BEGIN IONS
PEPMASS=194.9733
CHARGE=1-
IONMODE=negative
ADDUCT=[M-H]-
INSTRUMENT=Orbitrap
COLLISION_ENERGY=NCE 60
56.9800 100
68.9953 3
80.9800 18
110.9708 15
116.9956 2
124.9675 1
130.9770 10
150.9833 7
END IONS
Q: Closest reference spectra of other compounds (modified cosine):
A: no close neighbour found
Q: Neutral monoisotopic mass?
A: 195.9806
Q: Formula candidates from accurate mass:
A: C6H3F3O2S (0.0 ppm), C5H6Cl2N2O2 (-0.3 ppm), C4H6ClN2O3P (+0.6 ppm)
Q: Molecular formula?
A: C6H3F3O2S
Q: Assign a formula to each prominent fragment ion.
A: 150.9833 C5H2F3S-; 130.9770 C5HF2S-; 110.9708 C5FS-; 80.9800 C4HS-
Q: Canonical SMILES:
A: O=C(O)c1ccc(C(F)(F)F)s1
